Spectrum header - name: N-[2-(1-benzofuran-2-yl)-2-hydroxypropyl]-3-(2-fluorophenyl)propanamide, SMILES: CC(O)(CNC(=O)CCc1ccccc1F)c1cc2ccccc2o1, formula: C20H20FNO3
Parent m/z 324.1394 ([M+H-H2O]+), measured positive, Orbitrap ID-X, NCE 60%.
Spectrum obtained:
> 30 %: 174.091 [C11H12NO+]	123.060 [C8H8F+]	159.068 [C10H9NO+]	103.054 [C8H7+]	133.065 [C9H9O+]	105.070 [C8H9+]	129.070 [C10H9+]
5–30 %: 42.034 [C2H4N+]
